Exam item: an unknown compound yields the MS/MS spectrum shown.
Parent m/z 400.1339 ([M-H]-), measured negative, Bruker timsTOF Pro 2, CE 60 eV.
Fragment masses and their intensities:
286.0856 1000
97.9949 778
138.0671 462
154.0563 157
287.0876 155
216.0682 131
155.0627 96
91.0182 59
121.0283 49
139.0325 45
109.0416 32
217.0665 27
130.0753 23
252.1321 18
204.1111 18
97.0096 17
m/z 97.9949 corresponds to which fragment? C3H2N2S-
Single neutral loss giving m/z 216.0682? C8H12N2OS
Predicted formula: C20H23N3O4S
Rings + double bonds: 11
Q: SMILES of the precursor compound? CC(C)(C)c1csc(NC(=O)C2CCCN2C(=O)c2ccc3c(c2)OCO3)n1
